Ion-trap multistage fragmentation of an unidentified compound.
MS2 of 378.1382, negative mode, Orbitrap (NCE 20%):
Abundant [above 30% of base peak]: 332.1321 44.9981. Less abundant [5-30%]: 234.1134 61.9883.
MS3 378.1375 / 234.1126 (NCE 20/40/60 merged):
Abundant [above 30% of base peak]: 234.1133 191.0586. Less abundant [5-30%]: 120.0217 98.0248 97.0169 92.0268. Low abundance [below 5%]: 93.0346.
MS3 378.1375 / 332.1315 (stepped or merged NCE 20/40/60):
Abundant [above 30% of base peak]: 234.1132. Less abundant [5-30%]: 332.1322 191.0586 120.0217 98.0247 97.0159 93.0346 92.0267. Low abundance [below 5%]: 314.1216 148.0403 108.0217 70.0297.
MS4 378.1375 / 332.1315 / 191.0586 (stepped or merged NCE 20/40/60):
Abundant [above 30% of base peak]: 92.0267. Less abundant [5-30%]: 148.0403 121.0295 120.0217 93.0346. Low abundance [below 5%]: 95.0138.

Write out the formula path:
C19H24NO5S-, minus C6H8O2S gives C13H16NO3-
C19H24NO5S-, minus CH2O2 gives C18H22NO3S-, minus C8H13S gives C10H9NO3-
So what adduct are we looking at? [M+HCOO]-
Elemental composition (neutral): C18H23NO3S
Tentative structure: CC(C)Oc1ccc(C(=O)NCC(C)(O)Cc2ccsc2)cc1
